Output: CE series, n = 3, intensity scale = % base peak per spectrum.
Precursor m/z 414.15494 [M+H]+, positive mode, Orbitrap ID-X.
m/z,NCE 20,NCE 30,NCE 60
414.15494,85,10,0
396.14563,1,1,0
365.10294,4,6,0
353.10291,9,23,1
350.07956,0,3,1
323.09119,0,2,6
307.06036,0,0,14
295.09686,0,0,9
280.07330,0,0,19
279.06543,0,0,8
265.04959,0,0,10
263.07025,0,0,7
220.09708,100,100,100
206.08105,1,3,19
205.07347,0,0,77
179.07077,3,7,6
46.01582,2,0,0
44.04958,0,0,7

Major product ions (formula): 353.10291 C20H17O6+, 307.06036 C18H11O5+, 280.07330 C17H12O4+, 220.09708 C12H14NO3+, 206.08105 C11H12NO3+, 205.07347 C11H11NO3+
Which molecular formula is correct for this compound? C22H23NO7
Structure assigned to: Gnoscopine
Structure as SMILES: COc1ccc2c(c1OC)C(=O)OC2C1c2c(cc3c(c2OC)OCO3)CCN1C
Most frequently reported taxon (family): Papaveraceae
